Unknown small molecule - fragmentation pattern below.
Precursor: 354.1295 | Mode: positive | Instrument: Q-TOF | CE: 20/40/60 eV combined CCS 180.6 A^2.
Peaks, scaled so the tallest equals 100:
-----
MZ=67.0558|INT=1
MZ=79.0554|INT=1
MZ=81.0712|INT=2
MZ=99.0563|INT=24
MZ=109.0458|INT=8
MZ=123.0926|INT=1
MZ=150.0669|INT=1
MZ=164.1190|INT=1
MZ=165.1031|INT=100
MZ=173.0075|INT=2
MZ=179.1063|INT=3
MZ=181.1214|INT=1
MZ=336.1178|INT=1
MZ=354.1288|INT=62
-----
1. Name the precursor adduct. [M+H]+
2. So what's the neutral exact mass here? 353.1209
3. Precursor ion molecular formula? C16H21FN3O3S+
4. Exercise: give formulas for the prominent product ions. 109.0458 C7H6F+, 99.0563 C4H7N2O+
5. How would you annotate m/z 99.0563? C4H7N2O+
6. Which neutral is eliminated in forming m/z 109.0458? C9H15N3O3S
7. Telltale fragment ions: 109.0458 = fluorobenzyl
8. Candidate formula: C16H20FN3O3S
9. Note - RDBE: 8
10. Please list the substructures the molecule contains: sulfonamide; benzene ring; aryl fluoride
11. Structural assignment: Cc1nnc(CC2CCC(NS(=O)(=O)c3ccc(C)c(F)c3)C2)o1
